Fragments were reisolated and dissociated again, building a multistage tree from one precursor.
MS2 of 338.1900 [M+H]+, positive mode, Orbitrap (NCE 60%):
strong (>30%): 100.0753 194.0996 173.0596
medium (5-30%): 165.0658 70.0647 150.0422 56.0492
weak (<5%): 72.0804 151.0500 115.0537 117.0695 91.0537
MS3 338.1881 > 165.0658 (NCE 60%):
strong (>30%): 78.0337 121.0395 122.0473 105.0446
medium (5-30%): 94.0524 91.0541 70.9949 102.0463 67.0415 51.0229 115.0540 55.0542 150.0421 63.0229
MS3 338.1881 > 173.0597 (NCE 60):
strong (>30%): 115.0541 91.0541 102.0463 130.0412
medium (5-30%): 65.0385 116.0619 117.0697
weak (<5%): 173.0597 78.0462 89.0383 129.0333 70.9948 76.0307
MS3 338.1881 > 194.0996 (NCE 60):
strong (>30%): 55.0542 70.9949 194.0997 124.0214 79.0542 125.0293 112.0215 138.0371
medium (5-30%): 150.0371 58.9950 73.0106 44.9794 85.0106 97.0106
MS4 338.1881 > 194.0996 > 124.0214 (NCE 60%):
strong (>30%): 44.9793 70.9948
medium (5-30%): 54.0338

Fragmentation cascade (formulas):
C17H28N3O2S+ -(C6H12N2O2)-> C11H16NS+ -(C5H10)-> C6H6NS+
formula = C17H27N3O2S
smiles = O=C(CN1CCOCC1)NCCc1nc(C2CCCCC2)cs1
name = N-[2-(4-cyclohexyl-1,3-thiazol-2-yl)ethyl]-2-(morpholin-4-yl)acetamide
